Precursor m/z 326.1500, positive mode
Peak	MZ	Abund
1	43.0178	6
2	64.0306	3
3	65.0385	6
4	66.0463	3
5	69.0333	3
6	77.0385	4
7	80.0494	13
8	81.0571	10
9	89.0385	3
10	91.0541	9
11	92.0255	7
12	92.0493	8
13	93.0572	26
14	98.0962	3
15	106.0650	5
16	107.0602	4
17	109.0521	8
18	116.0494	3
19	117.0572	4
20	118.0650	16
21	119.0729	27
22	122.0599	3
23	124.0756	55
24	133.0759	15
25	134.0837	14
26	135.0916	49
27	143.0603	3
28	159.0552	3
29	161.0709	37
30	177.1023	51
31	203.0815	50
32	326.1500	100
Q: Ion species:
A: [M+H]+
Q: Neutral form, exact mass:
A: 325.1426
Q: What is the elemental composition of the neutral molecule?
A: C18H19N3O3
Q: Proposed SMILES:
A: COc1ccc(NC(=O)Nc2ccc3c(c2)CCN3C(C)=O)cc1
Q: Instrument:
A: Orbitrap ID-X, MSn scans merged into one pseudo-MS2
Q: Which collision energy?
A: NCE 20/40/45/60 merged
